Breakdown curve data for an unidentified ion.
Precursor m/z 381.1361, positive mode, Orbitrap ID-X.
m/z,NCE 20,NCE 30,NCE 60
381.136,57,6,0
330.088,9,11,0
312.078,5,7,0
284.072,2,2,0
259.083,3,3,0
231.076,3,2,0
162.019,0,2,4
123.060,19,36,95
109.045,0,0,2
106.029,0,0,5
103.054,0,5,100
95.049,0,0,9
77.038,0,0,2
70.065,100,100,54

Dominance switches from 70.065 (C4H8N+) to 103.054 (C8H7+) across the collision energy range.
ADDUCT	[M+H]+
FRAGMENTS	330.088 C19H12N3O3+; 123.060 C8H8F+; 103.054 C8H7+; 70.065 C4H8N+
FORMULA	C20H17FN4O3
NAME	Tulrampator
SMILES	O=C1c2cc3nnn(CCc4cccc(F)c4)c(=O)c3cc2OCN1C1CC1
